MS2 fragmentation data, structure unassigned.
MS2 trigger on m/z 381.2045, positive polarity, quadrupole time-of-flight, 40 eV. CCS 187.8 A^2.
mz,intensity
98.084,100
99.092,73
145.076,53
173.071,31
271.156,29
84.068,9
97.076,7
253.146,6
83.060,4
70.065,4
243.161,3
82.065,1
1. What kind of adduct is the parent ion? [M+H]+
2. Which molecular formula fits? C20H24N6O2
3. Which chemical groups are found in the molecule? amide, tertiary amine, benzene ring, piperazine, pyrazole
4. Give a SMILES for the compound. Cn1nc(CC(=O)N2CCN(C)C(c3nc(C4CC4)no3)C2)c2ccccc21
